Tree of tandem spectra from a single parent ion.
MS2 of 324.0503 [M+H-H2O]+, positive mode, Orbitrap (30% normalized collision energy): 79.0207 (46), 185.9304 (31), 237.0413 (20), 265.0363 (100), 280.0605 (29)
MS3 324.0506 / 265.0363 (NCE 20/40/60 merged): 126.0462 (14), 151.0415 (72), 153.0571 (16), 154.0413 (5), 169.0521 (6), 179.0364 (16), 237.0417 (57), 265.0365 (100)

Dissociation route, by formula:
C17H10NO6+, minus C2H3O2 gives C15H7NO4+
1. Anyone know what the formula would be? C17H11NO7
2. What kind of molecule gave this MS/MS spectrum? Phenanthrenes and derivatives / Aristolochic acids and derivatives
3. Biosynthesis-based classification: Alkaloids / Tyrosine alkaloids / Aporphine alkaloids
4. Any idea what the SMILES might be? COc1cccc2c1cc([N+](=O)[O-])c1c(C(=O)O)cc3c(c12)OCO3
5. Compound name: Aristolochic acid
6. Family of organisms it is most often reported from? Aristolochiaceae
